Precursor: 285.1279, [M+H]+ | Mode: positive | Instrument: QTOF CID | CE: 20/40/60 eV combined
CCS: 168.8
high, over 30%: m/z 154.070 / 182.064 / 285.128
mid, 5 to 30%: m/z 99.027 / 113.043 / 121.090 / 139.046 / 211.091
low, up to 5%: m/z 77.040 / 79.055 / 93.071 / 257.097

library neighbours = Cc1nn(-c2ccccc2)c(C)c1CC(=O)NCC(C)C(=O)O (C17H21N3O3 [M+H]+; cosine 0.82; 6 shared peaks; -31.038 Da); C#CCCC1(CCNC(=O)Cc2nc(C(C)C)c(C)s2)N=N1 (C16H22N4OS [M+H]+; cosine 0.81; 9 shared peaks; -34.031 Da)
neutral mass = 284.1195
formula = C13H20N2O3S
precursor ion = C13H21N2O3S+
fragments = 211.091 C10H15N2OS+, 182.064 C9H12NOS+, 154.070 C8H12NS+
smiles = CCOC(=O)CNC(=O)Cc1nc(C(C)C)c(C)s1
